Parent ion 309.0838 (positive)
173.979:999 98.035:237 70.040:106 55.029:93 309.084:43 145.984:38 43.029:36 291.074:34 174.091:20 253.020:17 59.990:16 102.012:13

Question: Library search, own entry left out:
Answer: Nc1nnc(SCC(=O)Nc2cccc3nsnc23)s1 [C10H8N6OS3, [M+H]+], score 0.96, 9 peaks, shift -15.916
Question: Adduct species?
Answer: [M+H]+
Question: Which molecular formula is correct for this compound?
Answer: C13H16N4OS2
Question: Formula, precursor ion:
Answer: C13H17N4OS2+
Question: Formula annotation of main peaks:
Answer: 291.074 C13H15N4S2+, 173.979 C4H4N3OS2+, 145.984 C3H4N3S2+
Question: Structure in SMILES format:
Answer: CCc1cccc(C)c1NC(=O)CSc1nnc(N)s1
Question: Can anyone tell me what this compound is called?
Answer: 2-[(5-amino-1,3,4-thiadiazol-2-yl)sulfanyl]-N-(2-ethyl-6-methylphenyl)acetamide
Question: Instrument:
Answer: Orbitrap ID-X
Question: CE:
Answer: stepped or merged NCE 20/30/60
